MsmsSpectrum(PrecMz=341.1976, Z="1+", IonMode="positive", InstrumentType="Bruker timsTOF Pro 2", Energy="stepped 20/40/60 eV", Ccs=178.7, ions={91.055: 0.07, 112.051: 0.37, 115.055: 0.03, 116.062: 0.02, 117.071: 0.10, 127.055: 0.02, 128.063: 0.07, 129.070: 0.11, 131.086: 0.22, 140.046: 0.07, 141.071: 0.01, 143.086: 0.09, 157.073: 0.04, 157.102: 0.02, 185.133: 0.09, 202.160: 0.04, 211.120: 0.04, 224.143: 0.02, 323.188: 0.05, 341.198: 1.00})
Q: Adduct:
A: [M+H]+
Q: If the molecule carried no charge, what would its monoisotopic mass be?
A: 340.1899
Q: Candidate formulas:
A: C19H24N4O2 (+1.2 ppm), C13H29ClN4O4 (+7.6 ppm), C17H23F3N4 (+8.4 ppm); 38 CHNOPSFCl formulas within 10 ppm
Q: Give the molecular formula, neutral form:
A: C19H24N4O2
Q: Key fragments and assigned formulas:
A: 185.133 C14H17+, 143.086 C11H11+, 140.046 C5H6N3O2+, 131.086 C10H11+, 129.070 C10H9+, 128.063 C10H8+, 117.071 C9H9+, 112.051 C4H6N3O+
Q: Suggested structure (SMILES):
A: Cn1cnn(CC(=O)N2CCCC2C2CCCc3ccccc32)c1=O
